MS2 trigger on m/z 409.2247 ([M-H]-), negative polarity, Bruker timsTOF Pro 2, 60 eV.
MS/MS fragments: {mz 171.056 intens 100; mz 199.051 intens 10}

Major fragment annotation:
199.051 C11H7N2O2-; 171.056 C10H7N2O-
Which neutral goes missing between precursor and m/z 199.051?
C12H22N2O
What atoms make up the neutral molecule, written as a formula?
C23H30N4O3
Number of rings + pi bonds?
11
Substructures:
amide; benzene ring; piperidine; pyrimidine
Propose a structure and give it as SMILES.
O=C(CCc1nc2ccccc2c(=O)[nH]1)N1CCC(C(=O)N2CCCCCC2)CC1
